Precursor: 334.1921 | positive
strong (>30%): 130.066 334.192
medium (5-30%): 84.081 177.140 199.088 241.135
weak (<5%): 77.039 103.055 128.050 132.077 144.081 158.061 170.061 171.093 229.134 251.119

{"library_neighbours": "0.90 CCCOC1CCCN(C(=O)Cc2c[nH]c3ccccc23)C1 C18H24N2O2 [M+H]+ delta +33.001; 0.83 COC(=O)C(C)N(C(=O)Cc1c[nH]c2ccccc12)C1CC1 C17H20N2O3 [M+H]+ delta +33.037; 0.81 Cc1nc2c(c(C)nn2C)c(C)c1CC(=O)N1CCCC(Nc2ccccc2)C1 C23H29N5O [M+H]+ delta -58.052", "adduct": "[M+H]+", "neutral_mass": "333.1841", "formula": "C21H23N3O", "precursor_ion": "C21H24N3O+", "smiles": "C1CC(Nc2ccccc2)CCN1C(=O)Cc1c[nH]c2ccccc12", "instrument": "Bruker timsTOF Pro 2", "collision_energy": "stepped 20/40/60 eV", "ccs": "174.2"}
